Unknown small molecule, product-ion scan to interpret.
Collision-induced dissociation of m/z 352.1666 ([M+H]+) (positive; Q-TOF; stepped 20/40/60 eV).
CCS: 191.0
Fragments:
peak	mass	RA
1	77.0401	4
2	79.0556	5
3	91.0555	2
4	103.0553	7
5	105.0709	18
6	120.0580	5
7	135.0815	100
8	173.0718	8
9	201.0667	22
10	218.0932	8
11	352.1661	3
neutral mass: 351.1583
precursor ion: C20H22N3O3+
formula: C20H21N3O3
groups: amide; methoxy; benzene ring; pyrimidine
smiles: COc1ccc(C(C)NC(=O)CCc2nc3ccccc3c(=O)[nH]2)cc1
name: N-[1-(4-methoxyphenyl)ethyl]-3-(4-oxo-3,4-dihydroquinazolin-2-yl)propanamide
